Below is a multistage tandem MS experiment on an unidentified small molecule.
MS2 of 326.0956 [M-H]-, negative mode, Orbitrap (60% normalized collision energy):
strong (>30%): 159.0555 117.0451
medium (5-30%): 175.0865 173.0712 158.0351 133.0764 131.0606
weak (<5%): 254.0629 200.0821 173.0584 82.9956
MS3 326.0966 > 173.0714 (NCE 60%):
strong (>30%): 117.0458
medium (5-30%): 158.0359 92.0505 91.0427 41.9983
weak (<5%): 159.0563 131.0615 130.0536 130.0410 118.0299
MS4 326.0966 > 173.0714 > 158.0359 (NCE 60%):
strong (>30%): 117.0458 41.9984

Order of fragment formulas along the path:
C17H16N3O2S- -(C7H7NOS)-> C10H9N2O-
{"formula": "C17H17N3O2S", "smiles": "CC(=O)Nc1ccc(C2=NN(C(C)=O)C(c3cccs3)C2)cc1"}
